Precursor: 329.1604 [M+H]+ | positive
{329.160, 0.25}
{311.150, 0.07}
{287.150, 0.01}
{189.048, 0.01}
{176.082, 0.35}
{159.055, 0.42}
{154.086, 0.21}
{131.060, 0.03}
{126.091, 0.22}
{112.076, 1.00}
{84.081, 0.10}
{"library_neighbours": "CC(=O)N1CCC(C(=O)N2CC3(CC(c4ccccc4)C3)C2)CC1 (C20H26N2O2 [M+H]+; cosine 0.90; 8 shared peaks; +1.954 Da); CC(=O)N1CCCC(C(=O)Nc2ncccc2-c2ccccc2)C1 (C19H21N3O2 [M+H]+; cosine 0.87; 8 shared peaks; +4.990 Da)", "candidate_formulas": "C17H20N4O3 (-1.3 ppm), C16H28Cl2F2 (-1.5 ppm), C12H29ClN4S2 (+2.8 ppm), C14H21FN4O4 (-4.8 ppm), C10H25FN6OS2 (+4.9 ppm); 24 CHNOPSFCl formulas within 5 ppm", "formula": "C17H20N4O3", "precursor_ion": "C17H21N4O3+", "fragments": "176.082 C9H10N3O+; 159.055 C9H7N2O+; 112.076 C6H10NO+", "rdbe": "10", "groups": "amide, piperidine, furan", "smiles": "CC(=O)N1CCC(C(=O)NCc2nccnc2-c2ccco2)CC1", "instrument": "Orbitrap ID-X", "collision_energy": "NCE 30%"}
